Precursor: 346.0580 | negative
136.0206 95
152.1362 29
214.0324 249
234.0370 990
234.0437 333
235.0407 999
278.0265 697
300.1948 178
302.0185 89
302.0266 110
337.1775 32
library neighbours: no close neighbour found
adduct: [M-H]-
candidate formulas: C14H13ClF3N3O2 (+1.3 ppm), C11H23Cl2N3OS2 (-2.0 ppm), C11H14ClF4N3O3 (-2.0 ppm), C13H13N7OS2 (+8.6 ppm), C18H7F2N5O (+9.8 ppm); 98 CHNOPSFCl formulas within 10 ppm
formula: C14H13ClF3N3O2
smiles: Clc1ccccc1-c1nn(C)cc1C(=O)NC(CO)C(F)(F)F
instrument: Bruker timsTOF Pro 2
collision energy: 20 eV
ccs: 184.3
